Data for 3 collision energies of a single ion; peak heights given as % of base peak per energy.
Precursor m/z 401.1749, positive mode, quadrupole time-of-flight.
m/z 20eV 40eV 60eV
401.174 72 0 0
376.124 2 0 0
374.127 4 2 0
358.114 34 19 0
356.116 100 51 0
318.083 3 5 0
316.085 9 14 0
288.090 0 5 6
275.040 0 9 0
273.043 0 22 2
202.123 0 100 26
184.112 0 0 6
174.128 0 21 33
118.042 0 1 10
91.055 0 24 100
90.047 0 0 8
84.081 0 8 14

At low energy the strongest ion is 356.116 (C19H19ClN3O2+), but at high energy 91.055 (C7H7+) outgrows it.
{"adduct": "[M+H]+", "fragments": "356.116 C19H19ClN3O2+, 316.085 C16H15ClN3O2+, 273.043 C14H10ClN2O2+, 202.123 C13H16NO+, 174.128 C12H16N+, 91.055 C7H7+, 84.081 C5H10N+", "formula": "C21H25ClN4O2", "smiles": "CN(C)C(=O)c1cnc(NCc2ccc(C(=O)N3CCCCC3)cc2)c(Cl)c1"}
